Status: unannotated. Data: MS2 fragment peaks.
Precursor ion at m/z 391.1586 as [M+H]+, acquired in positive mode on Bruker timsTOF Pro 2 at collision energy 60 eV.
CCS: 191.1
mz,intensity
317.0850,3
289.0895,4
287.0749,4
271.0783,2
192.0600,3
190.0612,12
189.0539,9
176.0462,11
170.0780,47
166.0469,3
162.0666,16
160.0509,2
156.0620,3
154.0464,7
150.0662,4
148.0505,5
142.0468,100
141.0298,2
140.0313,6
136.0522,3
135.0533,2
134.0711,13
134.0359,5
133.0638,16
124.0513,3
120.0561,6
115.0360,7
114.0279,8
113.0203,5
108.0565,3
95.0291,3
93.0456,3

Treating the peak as [M+H]+ leaves a neutral of 391.1586 - 1.0073 = 390.1513 Da.
formula_candidates=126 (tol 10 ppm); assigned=C19H20F2N4O3; error=+2.5 ppm; rdbe=11
Main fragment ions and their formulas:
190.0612 C9H8N3O2+, loss of C10H13F2NO
170.0780 C9H10F2N+, loss of C10H11N3O3
162.0666 C8H8N3O+, loss of C11H13F2NO2
154.0464 C8H6F2N+, loss of C11H15N3O3
142.0468 C7H6F2N+, loss of C12H15N3O3
134.0711 C7H8N3+, loss of C12H13F2NO3
115.0360 C6H5F2+, loss of C13H16N4O3
Confirmed: c1cc(F)c(F)cc1N(CC)Cc1cc(=O)n2nc(C)c(C(=O)OCC)c2[nH]1 (C19H20F2N4O3).
